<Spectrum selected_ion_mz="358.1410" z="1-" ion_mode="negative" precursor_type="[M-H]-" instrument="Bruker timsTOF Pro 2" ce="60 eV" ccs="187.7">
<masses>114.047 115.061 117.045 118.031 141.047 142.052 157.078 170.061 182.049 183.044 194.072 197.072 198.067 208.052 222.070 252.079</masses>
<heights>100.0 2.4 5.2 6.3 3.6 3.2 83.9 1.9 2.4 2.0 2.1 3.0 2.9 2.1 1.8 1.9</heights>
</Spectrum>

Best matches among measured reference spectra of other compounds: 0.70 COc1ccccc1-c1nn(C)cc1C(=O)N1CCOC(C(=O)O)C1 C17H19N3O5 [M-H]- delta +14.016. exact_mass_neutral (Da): 359.1481. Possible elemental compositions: C18H21N3O5 (+0.4 ppm), C16H26NO6P (-4.2 ppm), C16H18FN7O2 (-6.5 ppm); 69 CHNOPSFCl formulas within 10 ppm. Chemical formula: C18H21N3O5. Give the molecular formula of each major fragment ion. 197.072 C12H9N2O-, 157.078 C10H9N2-, 142.052 C6H8NO3-, 141.047 C9H5N2-. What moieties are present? carboxylic acid, amide, methoxy, benzene ring, morpholine, pyrazole. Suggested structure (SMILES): COc1ccccc1-c1nn(C)cc1C(=O)N1CCOC(CC(=O)O)C1. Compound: 2-{4-[3-(2-methoxyphenyl)-1-methyl-1H-pyrazole-4-carbonyl]morpholin-2-yl}acetic acid.
